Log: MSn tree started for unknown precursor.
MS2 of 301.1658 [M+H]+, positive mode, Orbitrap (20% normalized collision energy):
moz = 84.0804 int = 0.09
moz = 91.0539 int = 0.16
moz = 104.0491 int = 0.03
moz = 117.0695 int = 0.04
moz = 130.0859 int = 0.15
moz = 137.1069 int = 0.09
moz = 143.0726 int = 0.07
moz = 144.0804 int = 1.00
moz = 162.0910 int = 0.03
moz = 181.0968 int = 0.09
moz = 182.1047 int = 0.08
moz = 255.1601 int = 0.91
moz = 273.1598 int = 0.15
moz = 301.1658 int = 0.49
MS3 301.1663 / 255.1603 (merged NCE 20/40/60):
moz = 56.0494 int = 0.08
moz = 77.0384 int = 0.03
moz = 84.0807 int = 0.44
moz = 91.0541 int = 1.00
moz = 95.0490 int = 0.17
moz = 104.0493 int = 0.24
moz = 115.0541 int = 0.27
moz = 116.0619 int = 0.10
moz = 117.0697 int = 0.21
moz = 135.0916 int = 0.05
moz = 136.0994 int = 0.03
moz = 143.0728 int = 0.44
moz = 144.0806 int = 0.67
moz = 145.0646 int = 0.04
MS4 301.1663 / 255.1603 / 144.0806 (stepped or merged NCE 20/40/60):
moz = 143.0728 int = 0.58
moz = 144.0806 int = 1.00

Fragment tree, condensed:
C16H21N4O2+, minus CH2O2 gives C15H19N4+
Which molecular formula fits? C16H20N4O2. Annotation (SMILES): O=C(O)C1CCCCN1Cc1cn(Cc2ccccc2)nn1.
